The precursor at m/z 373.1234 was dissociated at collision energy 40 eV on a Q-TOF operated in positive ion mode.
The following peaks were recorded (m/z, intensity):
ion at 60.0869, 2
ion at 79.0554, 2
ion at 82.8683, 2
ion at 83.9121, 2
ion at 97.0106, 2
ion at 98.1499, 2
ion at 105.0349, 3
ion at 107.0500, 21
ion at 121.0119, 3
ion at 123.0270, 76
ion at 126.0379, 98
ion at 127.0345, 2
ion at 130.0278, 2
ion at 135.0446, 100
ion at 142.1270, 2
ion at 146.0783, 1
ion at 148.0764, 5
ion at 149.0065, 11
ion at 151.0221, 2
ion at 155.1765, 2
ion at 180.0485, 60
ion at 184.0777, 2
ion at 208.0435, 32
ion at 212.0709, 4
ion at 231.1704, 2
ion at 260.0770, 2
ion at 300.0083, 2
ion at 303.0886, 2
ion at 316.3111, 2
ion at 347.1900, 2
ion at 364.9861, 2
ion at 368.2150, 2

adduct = [M+H]+
formula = C19H20N2O4S
smiles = CN(Cc1ccc(C(=O)O)cc1)C(=O)C1CC(=O)N(C)C1c1cccs1
